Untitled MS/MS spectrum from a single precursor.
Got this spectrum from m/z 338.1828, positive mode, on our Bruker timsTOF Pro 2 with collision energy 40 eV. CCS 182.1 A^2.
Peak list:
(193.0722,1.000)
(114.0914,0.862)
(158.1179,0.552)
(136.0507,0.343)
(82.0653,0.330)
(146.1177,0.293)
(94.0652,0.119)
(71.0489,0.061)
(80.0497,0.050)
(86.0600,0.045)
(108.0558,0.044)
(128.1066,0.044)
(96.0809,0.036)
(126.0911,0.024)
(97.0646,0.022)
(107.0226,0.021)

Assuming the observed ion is [M+H]+, M is 338.1828 - 1.0073 = 337.1755 Da.
A 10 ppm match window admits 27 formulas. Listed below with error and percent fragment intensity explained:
C15H23N5O4 +1.5 ppm, 100%
C13H25F2N5OS +2.2 ppm, 91%
C13H20FN9O -5.8 ppm, 100%
C14H26F2N3O2P +7.3 ppm, 91%
Rather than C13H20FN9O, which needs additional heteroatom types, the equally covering C15H23N5O4 is selected (+1.5 ppm, RDBE 7).
Consistent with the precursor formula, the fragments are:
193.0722 C8H9N4O2+, loss of C7H15NO2
158.1179 C8H16NO2+, loss of C7H8N4O2
146.1177 C7H16NO2+, loss of C8H8N4O2
114.0914 C6H12NO+, loss of C9H12N4O3
94.0652 C6H8N+, loss of C9H16N4O4
86.0600 C4H8NO+, loss of C11H16N4O3
82.0653 C5H8N+, loss of C10H16N4O4
80.0497 C5H6N+, loss of C10H18N4O4
71.0489 C4H7O+, loss of C11H17N5O3
Bond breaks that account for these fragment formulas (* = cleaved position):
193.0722 *Cc1nc2c(=O)n(C)c(=O)n(C)c2[nH]1
158.1179 *CN1CC(OC)CC1COC
146.1177 *N1CC(OC)CC1COC
Structure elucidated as COCC1CC(OC)CN1Cc1nc2c(=O)n(C)c(=O)n(C)c2[nH]1; its formula is C15H23N5O4.
